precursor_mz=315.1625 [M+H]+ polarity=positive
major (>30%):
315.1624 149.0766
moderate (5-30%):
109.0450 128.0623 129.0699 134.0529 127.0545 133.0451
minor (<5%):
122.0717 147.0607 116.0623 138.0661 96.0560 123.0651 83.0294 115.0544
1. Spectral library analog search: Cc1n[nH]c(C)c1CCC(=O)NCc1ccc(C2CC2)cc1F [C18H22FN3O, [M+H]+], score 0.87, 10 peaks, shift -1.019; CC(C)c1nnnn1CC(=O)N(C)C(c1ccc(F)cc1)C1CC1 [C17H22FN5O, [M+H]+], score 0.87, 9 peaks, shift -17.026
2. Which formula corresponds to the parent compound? C17H19FN4O
3. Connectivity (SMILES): O=C(NCc1ccc(C2CC2)cc1F)C1CCc2nncn2C1
4. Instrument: Bruker timsTOF Pro 2
5. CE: 20/40/60 eV combined
6. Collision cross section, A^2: 178.6
